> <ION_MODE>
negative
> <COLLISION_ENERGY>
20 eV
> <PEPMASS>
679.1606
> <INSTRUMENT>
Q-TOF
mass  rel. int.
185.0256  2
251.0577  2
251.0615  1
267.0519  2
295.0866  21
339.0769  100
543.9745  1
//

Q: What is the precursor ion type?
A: [2M-H]-
Q: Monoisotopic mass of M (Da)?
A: 340.0841
Q: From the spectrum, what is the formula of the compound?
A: C13H16N4O5S
Q: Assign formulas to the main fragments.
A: 339.0769 C13H15N4O5S-
Q: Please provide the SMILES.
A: OC(=O)c1cc(S(=O)(=O)NCc2cnnn2C)ccc1OCC
